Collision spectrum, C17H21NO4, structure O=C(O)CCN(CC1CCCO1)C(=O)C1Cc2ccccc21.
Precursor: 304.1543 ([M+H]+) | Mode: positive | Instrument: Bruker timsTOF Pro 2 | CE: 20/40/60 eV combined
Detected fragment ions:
77.039 | 20% C6H5+ / 85.065 | 7% C5H9O+ / 103.055 | 100% C8H7+ / 105.071 | 19% C8H9+ / 112.076 | 12% C6H10NO+ / 114.092 | 17% C6H12NO+ / 117.067 | 4% / 131.050 | 13% C9H7O+ / 154.087 | 5% C8H12NO2+ / 160.076 | 13% C10H10NO+ / 172.097 | 14% C8H14NO3+ / 174.113 | 34% C8H16NO3+ / 230.118 | 5% C14H16NO2+ / 231.125 | 6% C14H17NO2+ / 244.134 | 42% C15H18NO2+ / 304.155 | 34% C17H22NO4+
